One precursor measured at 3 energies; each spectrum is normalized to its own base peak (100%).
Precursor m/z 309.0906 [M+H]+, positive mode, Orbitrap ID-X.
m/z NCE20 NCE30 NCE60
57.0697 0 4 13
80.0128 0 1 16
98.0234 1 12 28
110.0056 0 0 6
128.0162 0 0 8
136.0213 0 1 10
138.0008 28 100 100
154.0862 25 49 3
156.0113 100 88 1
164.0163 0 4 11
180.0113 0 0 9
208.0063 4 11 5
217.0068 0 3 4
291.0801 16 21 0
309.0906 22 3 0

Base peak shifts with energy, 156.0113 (C6H6NO2S+) first, then 138.0008 (C6H4NOS+) at the top of the ramp.
- Formula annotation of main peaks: 291.0801 C14H15N2O3S+, 208.0063 C9H6NO3S+, 164.0163 C8H6NOS+, 156.0113 C6H6NO2S+, 154.0862 C8H12NO2+, 138.0008 C6H4NOS+, 98.0234 C4H4NO2+, 80.0128 C4H2NO+
- Candidate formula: C14H16N2O4S
- Which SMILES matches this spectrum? CCCCN1C(=O)CC(Sc2ncccc2C(=O)O)C1=O
